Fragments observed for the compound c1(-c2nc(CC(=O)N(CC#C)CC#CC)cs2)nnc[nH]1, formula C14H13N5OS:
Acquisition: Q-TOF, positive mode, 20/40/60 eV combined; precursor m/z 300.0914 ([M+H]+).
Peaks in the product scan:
strong (>30%): 108.0816 [C7H10N+] 165.0238 [C6H5N4S+] 193.0184 [C7H5N4OS+]
medium (5-30%): 70.9954 95.0359 300.0917 [C14H14N5OS+]
weak (<5%): 93.0579 [C6H7N+] 167.0205
CCS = 173.0
